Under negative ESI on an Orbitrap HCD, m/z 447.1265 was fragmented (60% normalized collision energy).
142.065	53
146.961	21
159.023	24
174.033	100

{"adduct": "[M+Cl]-", "formula": "C21H24N4O3S", "precursor_ion": "C21H24ClN4O3S-", "fragments": "159.023 C5H7N2O2S-", "smiles": "CCn1cnc(S(=O)(=O)N2CCC(C(=O)Nc3cccc4ccccc34)CC2)c1", "name": "1-[(1-ETHYL-1H-IMIDAZOL-4-YL)SULFONYL]-N-(NAPHTHALEN-1-YL)PIPERIDINE-4-CARBOXAMIDE"}
